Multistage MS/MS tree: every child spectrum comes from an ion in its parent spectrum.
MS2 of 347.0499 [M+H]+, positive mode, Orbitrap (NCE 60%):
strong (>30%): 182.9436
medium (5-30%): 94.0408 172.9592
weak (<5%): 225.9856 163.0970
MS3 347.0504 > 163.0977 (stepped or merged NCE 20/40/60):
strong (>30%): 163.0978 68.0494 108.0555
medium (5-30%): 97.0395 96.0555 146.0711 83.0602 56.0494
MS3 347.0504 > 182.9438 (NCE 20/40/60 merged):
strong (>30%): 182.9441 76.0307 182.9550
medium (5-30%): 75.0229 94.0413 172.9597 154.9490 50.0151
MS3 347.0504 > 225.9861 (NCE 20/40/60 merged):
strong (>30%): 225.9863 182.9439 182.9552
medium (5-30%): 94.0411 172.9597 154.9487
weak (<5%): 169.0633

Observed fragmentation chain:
C15H16BrN4O+ -(C7H5BrO)-> C8H11N4+
C15H16BrN4O+ -(C8H12N4)-> C7H4BrO+
C15H16BrN4O+ -(C6H7N3)-> C9H9BrNO+
Question: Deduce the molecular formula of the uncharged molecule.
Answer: C15H15BrN4O
Question: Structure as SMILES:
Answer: O=C(c1ccccc1Br)N1CCN(c2ncccn2)CC1
